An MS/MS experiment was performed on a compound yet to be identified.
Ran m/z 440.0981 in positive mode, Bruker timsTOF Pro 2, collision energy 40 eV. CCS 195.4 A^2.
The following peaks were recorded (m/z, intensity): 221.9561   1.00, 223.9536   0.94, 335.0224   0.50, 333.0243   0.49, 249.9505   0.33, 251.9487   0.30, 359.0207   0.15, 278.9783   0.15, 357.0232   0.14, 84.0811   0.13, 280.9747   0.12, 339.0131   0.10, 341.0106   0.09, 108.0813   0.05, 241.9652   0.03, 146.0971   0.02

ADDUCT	[M+H]+
NEUTRAL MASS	439.0895
PRECURSOR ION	C22H23BrN3O2+
DIAGNOSTIC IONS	84.0811 = tetrahydropyridinium (piperidine type)
FORMULA	C22H22BrN3O2
SMILES	Cc1cccc(NC2CCN(C(=O)c3cc(=O)c4cc(Br)ccc4[nH]3)CC2)c1
